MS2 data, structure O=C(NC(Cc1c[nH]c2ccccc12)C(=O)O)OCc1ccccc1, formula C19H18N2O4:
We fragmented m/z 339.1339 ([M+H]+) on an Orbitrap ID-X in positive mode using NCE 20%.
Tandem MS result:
91.0542,25%
130.0652,8%
218.0967,6%
220.1124,10%
222.1280,5%
232.1123,2%
236.1072,4%
249.1388,13%
277.1340,2%
278.1179,100%
295.1446,5%
